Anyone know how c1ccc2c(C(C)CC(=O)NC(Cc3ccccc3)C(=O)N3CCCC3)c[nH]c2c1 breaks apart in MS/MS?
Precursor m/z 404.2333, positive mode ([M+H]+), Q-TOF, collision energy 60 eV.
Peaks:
S (> 30 %): 144.0813 [C10H10N+]
M (5–30 %): 72.0809 [C4H10N+], 120.0812 [C8H10N+], 117.0702 [C9H9+], 143.0733 [C10H9N+]
W (≤ 5 %): 103.0543 [C8H7+], 127.0546 [C10H7+], 115.0543 [C9H7+]
Collision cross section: 192.9
